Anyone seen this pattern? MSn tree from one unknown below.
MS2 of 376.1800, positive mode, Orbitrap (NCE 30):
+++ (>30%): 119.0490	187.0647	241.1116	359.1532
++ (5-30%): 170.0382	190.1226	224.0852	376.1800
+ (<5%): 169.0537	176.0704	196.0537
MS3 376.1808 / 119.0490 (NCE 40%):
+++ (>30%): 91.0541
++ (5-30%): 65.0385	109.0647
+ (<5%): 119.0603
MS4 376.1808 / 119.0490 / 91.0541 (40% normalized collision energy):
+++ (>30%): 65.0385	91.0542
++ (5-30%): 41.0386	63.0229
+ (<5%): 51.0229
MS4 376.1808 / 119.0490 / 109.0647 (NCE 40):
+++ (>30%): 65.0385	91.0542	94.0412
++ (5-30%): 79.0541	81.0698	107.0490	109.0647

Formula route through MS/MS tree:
C18H26N5O2S+, minus C10H19N5OS gives C8H7O+, minus CO gives C7H7+
Question: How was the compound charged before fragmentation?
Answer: [M+H]+
Question: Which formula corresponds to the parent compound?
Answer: C18H25N5O2S
Question: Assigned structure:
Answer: CCn1c(SCC(N)=O)nnc1C(NC(=O)c1cccc(C)c1)C(C)C
